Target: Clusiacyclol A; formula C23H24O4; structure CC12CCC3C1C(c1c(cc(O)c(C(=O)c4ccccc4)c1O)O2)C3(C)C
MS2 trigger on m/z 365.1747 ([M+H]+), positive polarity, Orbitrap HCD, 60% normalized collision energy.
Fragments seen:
55.0540 <0.14> (C4H7+) / 67.0539 <0.11> (C5H7+) / 69.0696 <0.22> (C5H9+)
81.0696 <0.56> (C6H9+) / 93.0696 <0.13> (C7H9+) / 95.0490 <0.13> (C6H7O+)
105.0333 <0.79> (C7H5O+) / 107.0853 <0.08> (C8H11+) / 121.0646 <0.10> (C8H9O+)
141.0184 <0.20> / 165.0185 <1.00> / 177.0545 <0.08>
179.0343 <0.19> / 189.0187 <0.12> / 203.0343 <0.08>
205.0502 <0.28> / 207.0657 <0.12> / 231.0659 <0.31> (C13H11O4+)
